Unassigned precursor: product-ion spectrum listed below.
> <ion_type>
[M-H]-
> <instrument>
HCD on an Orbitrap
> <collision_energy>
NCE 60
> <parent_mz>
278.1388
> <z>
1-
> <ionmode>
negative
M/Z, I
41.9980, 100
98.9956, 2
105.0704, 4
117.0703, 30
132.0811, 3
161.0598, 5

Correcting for [M-H]-, the parent compound comes out at 278.1388 + 1.0073 = 279.1461 Da.
Filtering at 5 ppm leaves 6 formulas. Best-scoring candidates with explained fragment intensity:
C9H22N5O3P +0.2 ppm, 77%
C8H18FN7O3 +2.0 ppm, 100%
C13H23F2NOS -2.7 ppm, 73%
C15H21NO4 -3.5 ppm, 100%
Tie-break: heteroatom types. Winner C15H21NO4 (-3.5 ppm, RDBE 6); runner-up C8H18FN7O3 needs more element kinds.
Given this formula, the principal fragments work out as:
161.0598 C10H9O2-, loss of C5H11NO2
117.0703 C9H9-, loss of C6H11NO4
105.0704 C8H9-, loss of C7H11NO4
41.9980 CNO-, loss of C14H20O3; cyanate
Product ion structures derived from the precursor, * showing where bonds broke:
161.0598 *C(Cc1ccc(C)cc1)C(=O)O
117.0703 *C(*)Cc1ccc(C)cc1
105.0704 *Cc1ccc(C)cc1
Record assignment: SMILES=Cc1ccc(CC(NC(=O)OC(C)(C)C)C(=O)O)cc1; formula=C15H21NO4
